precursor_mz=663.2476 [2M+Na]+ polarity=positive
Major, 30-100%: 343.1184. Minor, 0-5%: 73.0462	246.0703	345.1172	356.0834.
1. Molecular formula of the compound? C15H17FN4O3
2. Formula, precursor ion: C30H34F2N8NaO6+
3. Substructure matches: amide, alcohol, pyridine, piperidine, aryl fluoride
4. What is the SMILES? Cc1noc(CC2(O)CCCN(C(=O)c3ccncc3F)C2)n1
5. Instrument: Bruker timsTOF Pro 2
6. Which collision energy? stepped 20/40/60 eV
7. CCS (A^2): 239.9
